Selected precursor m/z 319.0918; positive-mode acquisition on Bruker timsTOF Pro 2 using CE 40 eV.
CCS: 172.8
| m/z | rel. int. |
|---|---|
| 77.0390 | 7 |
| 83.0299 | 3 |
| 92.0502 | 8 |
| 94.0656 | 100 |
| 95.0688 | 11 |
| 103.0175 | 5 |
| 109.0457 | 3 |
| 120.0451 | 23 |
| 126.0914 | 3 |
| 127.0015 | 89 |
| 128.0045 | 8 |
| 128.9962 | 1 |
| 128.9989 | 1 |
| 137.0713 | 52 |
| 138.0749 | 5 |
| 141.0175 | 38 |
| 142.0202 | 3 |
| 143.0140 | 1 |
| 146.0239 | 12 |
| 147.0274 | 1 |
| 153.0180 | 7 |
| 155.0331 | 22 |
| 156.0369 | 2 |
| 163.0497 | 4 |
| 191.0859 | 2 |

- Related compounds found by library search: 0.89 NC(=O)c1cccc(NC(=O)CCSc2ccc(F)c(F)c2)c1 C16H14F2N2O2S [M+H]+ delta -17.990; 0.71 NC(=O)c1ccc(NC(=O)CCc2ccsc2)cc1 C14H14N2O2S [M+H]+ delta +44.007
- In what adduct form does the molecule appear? [M+H]+
- Which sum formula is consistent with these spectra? C16H15FN2O2S
- Major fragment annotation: 137.0713 C7H9N2O+, 127.0015 C6H4FS+, 94.0656 C6H8N+
- Identify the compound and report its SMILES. c1(C(N)=O)cccc(NC(=O)CCSc2ccc(F)cc2)c1
